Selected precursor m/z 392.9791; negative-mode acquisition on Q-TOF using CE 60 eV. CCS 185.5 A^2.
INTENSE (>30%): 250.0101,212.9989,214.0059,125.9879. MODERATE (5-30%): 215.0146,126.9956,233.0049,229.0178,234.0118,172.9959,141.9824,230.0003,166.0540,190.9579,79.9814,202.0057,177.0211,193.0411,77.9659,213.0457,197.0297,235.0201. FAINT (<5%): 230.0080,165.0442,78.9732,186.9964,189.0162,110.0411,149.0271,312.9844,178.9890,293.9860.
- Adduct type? [M-H]-
- Empirical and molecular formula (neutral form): C13H12ClFN2O5S2
- Putative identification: 3-chloro-N-(2-fluoro-4-sulfamoylphenyl)-4-methoxybenzene-1-sulfonamide
- Tentative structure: COc1ccc(S(=O)(=O)Nc2ccc(S(N)(=O)=O)cc2F)cc1Cl
